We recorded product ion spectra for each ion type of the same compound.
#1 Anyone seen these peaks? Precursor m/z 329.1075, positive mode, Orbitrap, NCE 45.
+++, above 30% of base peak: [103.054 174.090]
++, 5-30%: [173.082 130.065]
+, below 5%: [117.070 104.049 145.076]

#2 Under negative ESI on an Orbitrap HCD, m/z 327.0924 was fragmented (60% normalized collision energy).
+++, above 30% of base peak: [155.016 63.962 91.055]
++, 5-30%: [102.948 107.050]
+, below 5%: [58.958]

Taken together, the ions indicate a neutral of 328.1002 from 329.1075 as [M+H]+, 328.0997 from 327.0924 as [M-H]-.
- What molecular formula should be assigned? C16H16N4O2S
- MS2 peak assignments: from the [M-H]- precursor, 91.055 C7H7-, 63.962 O2S-
- Proposed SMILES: Cc1ccc(S(=O)(=O)Nn2nnc(-c3ccccc3)c2C)cc1
- Compound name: 4-methyl-N-(5-methyl-4-phenyl-1H-1,2,3-triazol-1-yl)benzenesulfonamide
